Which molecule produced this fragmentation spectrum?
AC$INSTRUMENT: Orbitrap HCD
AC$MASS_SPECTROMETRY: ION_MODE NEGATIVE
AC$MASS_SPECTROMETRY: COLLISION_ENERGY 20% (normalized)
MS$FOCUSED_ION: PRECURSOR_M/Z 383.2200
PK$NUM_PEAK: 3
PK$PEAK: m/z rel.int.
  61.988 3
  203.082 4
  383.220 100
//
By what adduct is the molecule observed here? [M-H]-. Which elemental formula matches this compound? C20H28N6O2. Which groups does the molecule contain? amide; tertiary amine; urea; benzene ring; piperazine; imidazole. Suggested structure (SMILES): CC(C)C(=O)Nc1ccc(NC(=O)N2CCN(Cc3nccn3C)CC2)cc1.
